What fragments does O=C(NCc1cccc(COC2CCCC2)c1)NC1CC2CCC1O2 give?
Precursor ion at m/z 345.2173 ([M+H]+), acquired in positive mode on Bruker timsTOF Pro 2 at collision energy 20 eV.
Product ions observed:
96.082;0.12 97.065;0.02 112.076;0.03 114.092;0.48 146.061;0.04 163.087;0.02 241.134;0.02 259.145;1.00 277.155;0.03 345.218;0.10
